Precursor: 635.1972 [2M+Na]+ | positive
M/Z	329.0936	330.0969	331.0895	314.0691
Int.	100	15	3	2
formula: C15H18N2O3S
rdbe: 8
instrument: Bruker timsTOF Pro 2
collision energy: 60 eV
ccs: 244.4
